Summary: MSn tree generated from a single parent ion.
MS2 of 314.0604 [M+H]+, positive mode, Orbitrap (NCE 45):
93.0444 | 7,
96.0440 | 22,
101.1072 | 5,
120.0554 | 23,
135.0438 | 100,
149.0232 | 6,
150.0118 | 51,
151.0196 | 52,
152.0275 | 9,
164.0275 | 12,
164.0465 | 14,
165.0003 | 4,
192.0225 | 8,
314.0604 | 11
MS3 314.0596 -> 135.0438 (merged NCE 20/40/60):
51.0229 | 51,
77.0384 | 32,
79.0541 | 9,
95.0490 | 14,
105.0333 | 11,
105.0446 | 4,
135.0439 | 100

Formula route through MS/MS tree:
C15H12N3O3S+ -(C7H5N3OS)-> C8H7O2+
Question: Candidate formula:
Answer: C15H11N3O3S
Question: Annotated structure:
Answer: O=C(CSc1nnc2ccccn12)c1ccc2c(c1)OCO2
